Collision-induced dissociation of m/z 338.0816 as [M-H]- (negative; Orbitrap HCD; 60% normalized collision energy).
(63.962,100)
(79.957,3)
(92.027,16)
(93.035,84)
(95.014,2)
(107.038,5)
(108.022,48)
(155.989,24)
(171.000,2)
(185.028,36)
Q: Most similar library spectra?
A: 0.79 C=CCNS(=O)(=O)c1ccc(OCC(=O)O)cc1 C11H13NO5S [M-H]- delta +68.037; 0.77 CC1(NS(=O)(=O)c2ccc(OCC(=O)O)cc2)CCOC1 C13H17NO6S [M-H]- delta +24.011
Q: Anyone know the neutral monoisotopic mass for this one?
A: 339.0889
Q: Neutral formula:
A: C14H17N3O5S
Q: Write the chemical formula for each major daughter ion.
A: 185.028 C8H9O3S-, 93.035 C6H5O-, 63.962 O2S-
Q: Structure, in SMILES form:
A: CCOc1ccc(S(=O)(=O)NC(C(=O)O)c2cnn(C)c2)cc1
